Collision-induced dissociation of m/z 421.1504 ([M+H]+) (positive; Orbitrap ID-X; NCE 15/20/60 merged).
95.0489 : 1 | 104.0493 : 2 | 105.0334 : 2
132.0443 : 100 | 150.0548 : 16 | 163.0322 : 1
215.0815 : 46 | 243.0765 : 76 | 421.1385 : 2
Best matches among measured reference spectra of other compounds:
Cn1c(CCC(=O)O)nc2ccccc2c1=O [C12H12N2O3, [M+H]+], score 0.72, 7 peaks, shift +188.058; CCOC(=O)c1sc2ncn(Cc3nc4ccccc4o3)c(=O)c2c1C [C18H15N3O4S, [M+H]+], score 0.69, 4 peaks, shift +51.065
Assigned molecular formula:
C22H20N4O5
Fragmentation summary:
215.0815 C12H11N2O2+
Q: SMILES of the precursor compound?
COc1ccc(OC)c(-c2noc(Cn3c(=O)n(C4CC4)c(=O)c4ccccc43)n2)c1
